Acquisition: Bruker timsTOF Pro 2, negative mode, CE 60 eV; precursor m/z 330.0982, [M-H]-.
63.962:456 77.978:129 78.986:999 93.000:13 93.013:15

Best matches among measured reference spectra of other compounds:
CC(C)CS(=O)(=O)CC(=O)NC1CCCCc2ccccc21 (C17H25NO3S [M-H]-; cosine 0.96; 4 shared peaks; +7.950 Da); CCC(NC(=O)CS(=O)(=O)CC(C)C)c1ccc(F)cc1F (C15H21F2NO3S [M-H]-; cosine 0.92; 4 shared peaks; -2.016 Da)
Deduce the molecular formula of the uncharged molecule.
C15H19F2NO3S
Major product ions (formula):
78.986 CH3O2S-; 77.978 CH2O2S-; 63.962 O2S-
Candidate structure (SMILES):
CCCS(=O)(=O)CC(=O)NC(c1cc(F)ccc1F)C1CC1
